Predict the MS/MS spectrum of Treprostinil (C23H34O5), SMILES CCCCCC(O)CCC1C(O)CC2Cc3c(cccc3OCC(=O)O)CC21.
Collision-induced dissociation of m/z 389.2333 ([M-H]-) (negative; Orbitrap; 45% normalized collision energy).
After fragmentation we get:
strong (>30%): 331.226
medium (5-30%): 313.216
weak (<5%): 213.127 231.138
